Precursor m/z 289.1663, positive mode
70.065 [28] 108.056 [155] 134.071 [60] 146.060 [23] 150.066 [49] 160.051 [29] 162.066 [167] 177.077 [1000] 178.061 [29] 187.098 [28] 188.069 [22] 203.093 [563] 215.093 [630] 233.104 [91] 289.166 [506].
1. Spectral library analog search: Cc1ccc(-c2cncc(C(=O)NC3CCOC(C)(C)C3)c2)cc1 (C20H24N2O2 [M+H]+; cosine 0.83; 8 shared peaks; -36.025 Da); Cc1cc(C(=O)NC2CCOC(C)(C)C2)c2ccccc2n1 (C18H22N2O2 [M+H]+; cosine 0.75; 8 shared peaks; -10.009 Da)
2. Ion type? [M+H]+
3. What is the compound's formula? C15H20N4O2
4. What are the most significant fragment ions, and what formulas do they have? 215.093 C11H11N4O+, 203.093 C10H11N4O+, 177.077 C8H9N4O+
5. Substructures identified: amide; pyridine
6. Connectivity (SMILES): Cc1nnc2ccc(C(=O)NC3CCOC(C)(C)C3)cn12
7. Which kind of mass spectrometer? Orbitrap ID-X
8. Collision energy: NCE 45
